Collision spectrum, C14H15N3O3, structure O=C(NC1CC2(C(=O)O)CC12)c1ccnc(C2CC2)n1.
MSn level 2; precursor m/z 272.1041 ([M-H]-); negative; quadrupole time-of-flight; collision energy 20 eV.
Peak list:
65.0401 7 C5H5-
80.0513 2 C5H6N-
119.0620 25 C7H7N2-
162.0671 100 C8H8N3O-
200.1188 3 C12H14N3-
228.1150 16 C13H14N3O-
272.1039 52 C14H14N3O3-
Ion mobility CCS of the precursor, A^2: 172.8
